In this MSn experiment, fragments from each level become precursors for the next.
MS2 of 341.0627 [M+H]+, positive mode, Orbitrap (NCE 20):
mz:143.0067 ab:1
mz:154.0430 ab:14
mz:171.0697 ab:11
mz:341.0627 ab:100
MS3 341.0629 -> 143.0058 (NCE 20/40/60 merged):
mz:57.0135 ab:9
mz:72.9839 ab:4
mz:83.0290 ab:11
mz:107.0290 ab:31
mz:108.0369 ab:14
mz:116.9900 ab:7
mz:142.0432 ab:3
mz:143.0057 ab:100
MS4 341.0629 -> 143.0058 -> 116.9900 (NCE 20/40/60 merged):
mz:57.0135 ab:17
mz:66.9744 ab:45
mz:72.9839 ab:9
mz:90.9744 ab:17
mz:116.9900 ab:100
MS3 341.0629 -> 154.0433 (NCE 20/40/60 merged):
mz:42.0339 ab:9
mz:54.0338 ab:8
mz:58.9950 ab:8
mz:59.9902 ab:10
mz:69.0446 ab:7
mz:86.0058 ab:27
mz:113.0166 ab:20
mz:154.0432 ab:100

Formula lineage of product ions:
C14H15ClFN4OS+ -(C7H10N4OS)-> C7H5ClF+ -(C2H2)-> C5H3ClF+
C14H15ClFN4OS+ -(C8H7ClFNO)-> C6H8N3S+
Q: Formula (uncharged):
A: C14H14ClFN4OS
Q: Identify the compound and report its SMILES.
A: Cc1nnc(N2CC(NC(=O)Cc3c(F)cccc3Cl)C2)s1
